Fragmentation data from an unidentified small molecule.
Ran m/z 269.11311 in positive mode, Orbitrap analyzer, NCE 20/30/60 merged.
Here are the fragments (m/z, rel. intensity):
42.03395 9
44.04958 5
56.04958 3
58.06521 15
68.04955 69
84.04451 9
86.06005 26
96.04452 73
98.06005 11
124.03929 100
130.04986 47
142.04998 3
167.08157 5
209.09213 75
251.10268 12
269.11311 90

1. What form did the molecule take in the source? [M+H]+
2. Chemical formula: C12H16N2O5
3. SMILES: Cc1nc(C)c(C(=O)N2CCOCC2CC(=O)O)o1
